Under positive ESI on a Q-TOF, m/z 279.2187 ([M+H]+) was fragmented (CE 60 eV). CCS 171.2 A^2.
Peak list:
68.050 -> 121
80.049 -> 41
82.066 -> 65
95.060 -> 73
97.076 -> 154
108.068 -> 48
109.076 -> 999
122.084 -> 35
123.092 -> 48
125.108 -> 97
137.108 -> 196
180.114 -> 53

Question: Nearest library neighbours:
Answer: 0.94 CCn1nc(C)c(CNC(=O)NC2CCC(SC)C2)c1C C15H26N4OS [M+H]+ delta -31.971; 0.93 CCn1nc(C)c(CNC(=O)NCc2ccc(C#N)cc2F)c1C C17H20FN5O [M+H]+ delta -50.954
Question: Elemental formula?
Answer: C15H26N4O
Question: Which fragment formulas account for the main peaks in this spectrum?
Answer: 137.108 C8H13N2+, 109.076 C6H9N2+, 97.076 C5H9N2+
Question: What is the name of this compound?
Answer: 1-[(1-ethyl-3,5-dimethyl-1H-pyrazol-4-yl)methyl]-3-[1-(propan-2-yl)cyclopropyl]urea
Question: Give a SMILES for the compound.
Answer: C1CC1(NC(=O)NCc1c(C)nn(CC)c1C)C(C)C
